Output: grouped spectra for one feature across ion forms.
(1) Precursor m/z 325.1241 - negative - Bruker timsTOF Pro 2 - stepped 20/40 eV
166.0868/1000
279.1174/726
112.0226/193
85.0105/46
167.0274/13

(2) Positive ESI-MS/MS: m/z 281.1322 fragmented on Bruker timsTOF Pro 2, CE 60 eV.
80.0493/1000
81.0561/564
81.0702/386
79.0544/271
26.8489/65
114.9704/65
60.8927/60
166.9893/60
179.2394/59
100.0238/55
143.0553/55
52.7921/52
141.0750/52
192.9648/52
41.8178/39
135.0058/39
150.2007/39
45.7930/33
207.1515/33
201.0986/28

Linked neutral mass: 280.1259 from 325.1241 as [M+HCOO]-, 280.1249 from 281.1322 as [M+H]+
- State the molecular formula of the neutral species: C14H20N2O2S
- Fragment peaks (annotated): from the [M+HCOO]- precursor, 279.1174 C14H19N2O2S-, 166.0868 C9H12NO2-, 112.0226 C5H6NS-, 85.0105 C4H5S-
- Enter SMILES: C(O)C1C2CCC(C2)C1NC(=O)Nc1ccc(C)s1
